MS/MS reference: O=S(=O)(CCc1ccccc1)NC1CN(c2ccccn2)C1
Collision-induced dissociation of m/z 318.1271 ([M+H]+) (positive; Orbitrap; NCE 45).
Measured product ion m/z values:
strong (>30%): 107.060 [C6H7N2+]
medium (5-30%): 94.052 [C5H6N2+] 95.060 [C5H7N2+] 105.070 [C8H9+] 119.060 [C7H7N2+] 120.068 [C7H8N2+] 133.076 [C8H9N2+] 150.102 [C8H12N3+] 196.054 [C8H10N3OS+] 318.127 [C16H20N3O2S+]
weak (<5%): 96.044 121.076 [C7H9N2+]
